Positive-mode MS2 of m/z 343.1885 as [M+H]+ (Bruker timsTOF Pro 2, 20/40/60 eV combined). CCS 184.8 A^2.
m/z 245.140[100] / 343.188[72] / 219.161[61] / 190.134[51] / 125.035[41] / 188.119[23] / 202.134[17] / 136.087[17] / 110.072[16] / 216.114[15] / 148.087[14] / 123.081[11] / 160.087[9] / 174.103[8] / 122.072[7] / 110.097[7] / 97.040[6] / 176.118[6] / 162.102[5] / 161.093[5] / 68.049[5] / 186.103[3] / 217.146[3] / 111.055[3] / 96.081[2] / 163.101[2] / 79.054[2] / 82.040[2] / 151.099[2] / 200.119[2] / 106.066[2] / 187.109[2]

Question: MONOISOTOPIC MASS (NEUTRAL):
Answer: 342.1804
Question: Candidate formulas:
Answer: C11H28Cl2N8 (-0.5 ppm), C17H22N6O2 (+2.3 ppm), C15H27N4O3P (-2.5 ppm), C12H22F4N6O (+6.1 ppm); 46 CHNOPSFCl formulas within 10 ppm
Question: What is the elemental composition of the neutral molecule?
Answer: C17H22N6O2
Question: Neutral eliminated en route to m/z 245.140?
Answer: C4H6N2O
Question: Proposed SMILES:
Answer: Cn1c(C(=O)N2CC(c3nc(C4CC4)n[nH]3)C(C3CC3)C2)c[nH]c1=O
